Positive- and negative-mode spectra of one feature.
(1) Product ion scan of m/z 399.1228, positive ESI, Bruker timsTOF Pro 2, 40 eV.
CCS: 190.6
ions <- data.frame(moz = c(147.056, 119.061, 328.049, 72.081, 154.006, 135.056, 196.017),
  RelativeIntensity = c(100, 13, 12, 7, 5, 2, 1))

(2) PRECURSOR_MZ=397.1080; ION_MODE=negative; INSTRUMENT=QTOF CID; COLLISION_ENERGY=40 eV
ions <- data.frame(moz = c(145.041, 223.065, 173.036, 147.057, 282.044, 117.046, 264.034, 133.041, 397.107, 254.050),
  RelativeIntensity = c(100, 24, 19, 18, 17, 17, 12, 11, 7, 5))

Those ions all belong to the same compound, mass 398.1155 from 399.1228 as [M+H]+, 398.1153 from 397.1080 as [M-H]-.
So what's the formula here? C20H19ClN4O3. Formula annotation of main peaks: from the [M-H]- precursor, 282.044 C15H9ClN3O-; 223.065 C11H12ClN2O-; 173.036 C9H5N2O2-; 147.057 C8H7N2O-; 145.041 C8H5N2O-. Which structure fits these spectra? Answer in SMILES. O=C(Cn1c(=O)[nH]c2ccccc21)Nc1ccc(Cl)cc1C(=O)N1CCCC1.
